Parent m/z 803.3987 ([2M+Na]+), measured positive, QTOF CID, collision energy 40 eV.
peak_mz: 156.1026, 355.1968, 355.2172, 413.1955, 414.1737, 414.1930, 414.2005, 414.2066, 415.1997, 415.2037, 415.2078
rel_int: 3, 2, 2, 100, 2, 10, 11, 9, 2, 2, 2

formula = C23H26N4O2
fragments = 413.1955 C23H26N4NaO2+
smiles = O=C(NCCc1cnc(C2CC2)nc1)N1CCC2(C=Cc3ccccc3O2)CC1
